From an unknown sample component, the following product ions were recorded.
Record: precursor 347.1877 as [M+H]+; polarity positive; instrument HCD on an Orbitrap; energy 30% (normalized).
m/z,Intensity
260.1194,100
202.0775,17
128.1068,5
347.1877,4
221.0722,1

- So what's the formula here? C18H23FN4O2
- 2D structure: Cc1nc2cc(F)cc(C(=O)NC(C)CN3CCOCC3)c2nc1C
- Name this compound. 7-fluoro-2,3-dimethyl-N-[1-(morpholin-4-yl)propan-2-yl]quinoxaline-5-carboxamide
